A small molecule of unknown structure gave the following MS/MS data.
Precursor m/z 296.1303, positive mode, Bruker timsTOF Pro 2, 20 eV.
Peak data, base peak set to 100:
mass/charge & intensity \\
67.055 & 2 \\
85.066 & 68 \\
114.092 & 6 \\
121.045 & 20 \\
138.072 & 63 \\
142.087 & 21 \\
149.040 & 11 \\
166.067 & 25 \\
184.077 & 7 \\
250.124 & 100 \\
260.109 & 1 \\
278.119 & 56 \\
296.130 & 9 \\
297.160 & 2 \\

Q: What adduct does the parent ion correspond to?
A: [M+H]+
Q: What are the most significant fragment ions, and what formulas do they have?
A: 278.119 C15H17FNO3+; 250.124 C14H17FNO2+; 166.067 C9H9FNO+; 138.072 C8H9FN+; 85.066 C5H9O+
Q: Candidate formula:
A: C15H18FNO4
Q: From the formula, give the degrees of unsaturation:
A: 7
Q: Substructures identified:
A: carboxylic acid, amide, benzene ring, aryl fluoride
Q: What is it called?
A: 2-(4-fluorophenyl)-3-[(oxan-2-yl)formamido]propanoic acid
Q: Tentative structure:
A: C1(C(=O)NCC(C(=O)O)c2ccc(F)cc2)CCCCO1
